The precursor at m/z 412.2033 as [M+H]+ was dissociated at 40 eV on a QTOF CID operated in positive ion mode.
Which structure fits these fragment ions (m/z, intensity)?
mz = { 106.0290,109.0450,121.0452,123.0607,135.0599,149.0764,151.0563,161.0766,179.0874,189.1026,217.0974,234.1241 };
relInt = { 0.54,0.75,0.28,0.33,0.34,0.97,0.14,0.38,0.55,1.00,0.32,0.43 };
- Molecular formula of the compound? C23H26FN3O3
- Functional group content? amide, benzene ring, pyridine, piperidine, aryl fluoride
- Propose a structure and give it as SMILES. O=C(NC1(c2ccc(F)cc2)CCOCC1)C1CCN(C(=O)c2cccnc2)CC1
- Identify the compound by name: N-[4-(4-fluorophenyl)oxan-4-yl]-1-(pyridine-3-carbonyl)piperidine-4-carboxamide
